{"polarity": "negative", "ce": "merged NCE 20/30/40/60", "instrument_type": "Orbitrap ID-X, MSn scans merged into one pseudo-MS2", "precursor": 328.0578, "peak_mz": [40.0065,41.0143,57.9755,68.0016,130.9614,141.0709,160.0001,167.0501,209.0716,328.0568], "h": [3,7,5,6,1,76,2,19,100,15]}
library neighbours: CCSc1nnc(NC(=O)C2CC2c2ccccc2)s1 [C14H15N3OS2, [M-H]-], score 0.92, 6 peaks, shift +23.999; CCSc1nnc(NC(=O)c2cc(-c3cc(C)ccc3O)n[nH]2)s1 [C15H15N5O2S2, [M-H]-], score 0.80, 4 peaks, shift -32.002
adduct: [M-H]-
formula: C16H15N3OS2
precursor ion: C16H14N3OS2-
fragments: 167.0501 C12H7O-; 141.0709 C11H9-
smiles: n1nc(NC(=O)Cc2cccc3ccccc23)sc1SCC
